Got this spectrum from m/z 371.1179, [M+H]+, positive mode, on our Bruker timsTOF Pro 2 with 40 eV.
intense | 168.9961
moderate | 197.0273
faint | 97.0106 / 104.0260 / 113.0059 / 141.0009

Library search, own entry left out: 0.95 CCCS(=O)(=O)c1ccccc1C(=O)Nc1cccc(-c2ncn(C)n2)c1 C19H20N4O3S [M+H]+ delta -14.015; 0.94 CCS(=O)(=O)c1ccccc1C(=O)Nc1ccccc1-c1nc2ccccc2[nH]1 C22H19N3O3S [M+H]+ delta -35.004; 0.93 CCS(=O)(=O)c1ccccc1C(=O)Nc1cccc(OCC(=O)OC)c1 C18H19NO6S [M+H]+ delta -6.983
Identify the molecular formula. C18H18N4O3S
Peak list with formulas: 197.0273 C9H9O3S+, 168.9961 C7H5O3S+
What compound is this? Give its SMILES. CCS(=O)(=O)c1ccccc1C(=O)Nc1cccc(-c2n[nH]c(C)n2)c1
